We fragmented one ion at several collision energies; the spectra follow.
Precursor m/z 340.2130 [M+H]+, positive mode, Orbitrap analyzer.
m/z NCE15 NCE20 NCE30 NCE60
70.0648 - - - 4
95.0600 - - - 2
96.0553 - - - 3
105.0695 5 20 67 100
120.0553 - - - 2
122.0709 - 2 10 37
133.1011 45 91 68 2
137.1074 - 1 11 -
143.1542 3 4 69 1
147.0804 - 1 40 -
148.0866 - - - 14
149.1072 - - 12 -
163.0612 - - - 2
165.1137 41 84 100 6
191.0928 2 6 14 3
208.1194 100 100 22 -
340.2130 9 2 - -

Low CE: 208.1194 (C9H14N5O+) most intense. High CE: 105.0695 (C8H9+) most intense.
For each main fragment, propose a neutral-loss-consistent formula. 208.1194 C9H14N5O+; 191.0928 C9H11N4O+; 165.1137 C8H13N4+; 149.1072 C9H13N2+; 148.0866 C8H10N3+; 147.0804 C10H11O+; 137.1074 C8H13N2+; 133.1011 C10H13+. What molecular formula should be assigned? C19H25N5O. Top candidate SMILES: CCC(NC(=O)N1CCN(c2cccnn2)CC1)c1ccc(C)cc1.
